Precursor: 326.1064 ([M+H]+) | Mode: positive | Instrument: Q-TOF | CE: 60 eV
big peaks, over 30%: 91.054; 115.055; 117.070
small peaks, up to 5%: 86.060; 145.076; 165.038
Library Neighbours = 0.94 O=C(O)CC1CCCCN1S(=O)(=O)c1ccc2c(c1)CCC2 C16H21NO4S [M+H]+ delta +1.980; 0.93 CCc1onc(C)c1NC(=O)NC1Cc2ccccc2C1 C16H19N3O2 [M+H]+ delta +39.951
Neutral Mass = 325.0984
Candidate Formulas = C12H21Cl2F4N (+1.2 ppm), C15H19NO5S (+2.2 ppm), C14H20N3O2PS (-7.0 ppm), C8H19F4N5S2 (-8.2 ppm), C12H21Cl2N3O3 (+9.6 ppm); 57 CHNOPSFCl formulas within 10 ppm
Formula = C15H19NO5S
Fragments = 117.070 C9H9+, 115.055 C9H7+, 91.054 C7H7+
Diagnostic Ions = 91.054 = benzyl/tropylium
Groups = carboxylic acid, sulfonamide, benzene ring, morpholine
Smiles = N1(S(=O)(=O)c2ccc3c(c2)CCC3)CCOCC1CC(=O)O
